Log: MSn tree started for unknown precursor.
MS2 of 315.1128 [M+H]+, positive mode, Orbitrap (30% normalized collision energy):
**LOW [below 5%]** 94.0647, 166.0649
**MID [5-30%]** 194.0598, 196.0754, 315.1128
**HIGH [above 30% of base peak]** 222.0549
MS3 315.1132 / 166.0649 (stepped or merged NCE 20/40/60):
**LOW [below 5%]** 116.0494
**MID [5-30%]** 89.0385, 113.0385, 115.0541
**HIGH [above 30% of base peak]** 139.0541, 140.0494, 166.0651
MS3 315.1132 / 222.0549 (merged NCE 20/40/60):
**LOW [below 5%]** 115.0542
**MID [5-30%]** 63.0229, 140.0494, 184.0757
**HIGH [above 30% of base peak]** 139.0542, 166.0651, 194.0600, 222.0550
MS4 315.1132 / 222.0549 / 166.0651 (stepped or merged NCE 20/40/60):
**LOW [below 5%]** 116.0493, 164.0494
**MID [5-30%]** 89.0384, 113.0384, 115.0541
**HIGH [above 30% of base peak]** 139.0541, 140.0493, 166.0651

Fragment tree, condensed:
C20H15N2O2+, minus C8H7NO2 gives C12H8N+
C20H15N2O2+, minus C6H7N gives C14H8NO2+, minus C2O2 gives C12H8N+
Q: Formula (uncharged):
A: C20H14N2O2
Q: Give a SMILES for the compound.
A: O=C(Nc1ccccc1)c1ccc2noc(-c3ccccc3)c2c1
